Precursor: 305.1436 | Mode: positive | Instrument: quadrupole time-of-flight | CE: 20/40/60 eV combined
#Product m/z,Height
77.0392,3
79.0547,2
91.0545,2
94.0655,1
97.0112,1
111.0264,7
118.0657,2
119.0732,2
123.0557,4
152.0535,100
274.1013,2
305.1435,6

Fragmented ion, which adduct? [M+H]+. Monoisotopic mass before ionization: 304.1358. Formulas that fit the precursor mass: C7H22ClFN8S (+0.8 ppm), C15H20N4OS (+1.8 ppm), C14H25ClN2OS (-4.2 ppm); 31 CHNOPSFCl formulas within 10 ppm. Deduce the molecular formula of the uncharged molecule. C15H20N4OS. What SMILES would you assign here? C(c1nc2c(s1)CCCC2)N(C)C(=O)c1cc(C)nn1C.
